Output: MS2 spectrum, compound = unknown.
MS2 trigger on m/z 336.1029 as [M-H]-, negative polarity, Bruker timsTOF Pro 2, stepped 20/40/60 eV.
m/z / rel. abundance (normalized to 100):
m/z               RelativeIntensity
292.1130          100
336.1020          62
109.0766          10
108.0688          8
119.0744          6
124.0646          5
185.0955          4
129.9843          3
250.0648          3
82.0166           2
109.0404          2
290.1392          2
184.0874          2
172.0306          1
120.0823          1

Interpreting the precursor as [M-H]- gives M = 336.1029 + 1.0073, i.e. 337.1102 Da.
Elemental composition C15H19N3O4S (+1.6 ppm, RDBE 8), picked from 68 formulas within 10 ppm.
Diagnostic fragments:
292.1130 C14H18N3O2S-, loss of carbon dioxide (CO2)
129.9843 C3H2N2O2S-, loss of C12H16NO2
119.0744 C8H9N-, loss of C7H9N2O4S
109.0766 C6H9N2-, loss of C9H9NO4S
Interpreted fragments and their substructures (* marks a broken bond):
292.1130 *c1c(C)cc(C)cc1NS(=O)(=O)c1cn(C(C)C)cn1
129.9843 *n1cnc(S(*)(=O)=O)c1
119.0744 *Nc1cc(C)cc(C)c1*
109.0766 *c1cn(C(C)C)cn1
Output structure O=S(=O)(Nc1cc(C)cc(C)c1C(=O)O)c1cn(C(C)C)cn1, formula C15H19N3O4S.
